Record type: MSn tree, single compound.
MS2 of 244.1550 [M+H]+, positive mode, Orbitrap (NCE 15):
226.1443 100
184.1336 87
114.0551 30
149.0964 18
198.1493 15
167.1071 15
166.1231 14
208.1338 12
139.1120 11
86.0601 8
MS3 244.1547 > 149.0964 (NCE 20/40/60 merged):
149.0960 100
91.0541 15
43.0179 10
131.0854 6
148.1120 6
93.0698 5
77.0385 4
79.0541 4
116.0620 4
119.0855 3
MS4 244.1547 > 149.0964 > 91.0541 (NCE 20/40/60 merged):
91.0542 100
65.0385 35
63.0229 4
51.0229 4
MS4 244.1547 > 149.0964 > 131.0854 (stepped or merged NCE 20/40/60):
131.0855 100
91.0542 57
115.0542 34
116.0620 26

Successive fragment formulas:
C12H22NO4+ -(C2H9NO3)-> C10H13O+ -(C3H6O)-> C7H7+
C12H22NO4+ -(C2H9NO3)-> C10H13O+ -(H2O)-> C10H11+
Formula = C12H21NO4
Smiles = CC(=O)NC(C)C(=O)CCCCC(C)C(=O)O
